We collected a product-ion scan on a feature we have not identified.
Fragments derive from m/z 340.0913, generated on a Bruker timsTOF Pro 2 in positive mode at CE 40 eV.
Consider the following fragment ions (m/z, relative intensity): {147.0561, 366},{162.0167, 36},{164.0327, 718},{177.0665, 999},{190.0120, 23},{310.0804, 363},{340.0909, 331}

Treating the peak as [M+H]+ leaves a neutral of 340.0913 - 1.0073 = 339.0840 Da.
89 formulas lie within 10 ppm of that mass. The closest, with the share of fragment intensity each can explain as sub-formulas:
C10H10FN9O4 +0.1 ppm, 100%
C15H12F3N3O3 +2.8 ppm, 100%
C13H9N9O3 +3.5 ppm, 100%
C17H13N3O5 -4.4 ppm, 100%
Peak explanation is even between C15H12F3N3O3 and C13H9N9O3. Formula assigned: C15H12F3N3O3 (+2.8 ppm, RDBE 10).
Working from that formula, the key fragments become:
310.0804 C14H11F3N3O2+, loss of formaldehyde (CH2O)
164.0327 C6H5F3NO+, loss of C9H8N2O2
162.0167 C6H3F3NO+, loss of C9H10N2O2
Cleavage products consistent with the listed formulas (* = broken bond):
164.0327 *c1ccc(OC(F)(F)F)cn1
162.0167 *c1ccc(OC(F)(F)F)cn1
The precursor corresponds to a C15H12F3N3O3 species with structure O=C(Nc1cnc2c(c1)COCC2)c1ccc(OC(F)(F)F)cn1.
